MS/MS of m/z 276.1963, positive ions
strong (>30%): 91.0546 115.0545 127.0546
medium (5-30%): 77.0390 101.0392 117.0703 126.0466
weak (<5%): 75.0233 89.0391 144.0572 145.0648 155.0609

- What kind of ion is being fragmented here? [M+H]+
- Possible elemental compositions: C10H25N7S (-0.7 ppm), C17H25NO2 (+1.8 ppm), C10H22FN7O (+7.4 ppm); 5 CHNOPSFCl formulas within 10 ppm
- Identify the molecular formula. C17H25NO2
- Determine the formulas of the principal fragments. 144.0572 C10H8O+, 127.0546 C10H7+, 126.0466 C10H6+, 117.0703 C9H9+, 115.0545 C9H7+, 101.0392 C8H5+, 91.0546 C7H7+, 77.0390 C6H5+
- Do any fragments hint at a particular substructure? 91.0546 = benzyl/tropylium; 77.0390 = phenyl
- Annotation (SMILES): CCC(CC)(CO)CNC(=O)C1CC1c1ccccc1
- Instrument: Bruker timsTOF Pro 2
- Collision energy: 60 eV
- Collision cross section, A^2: 172.8
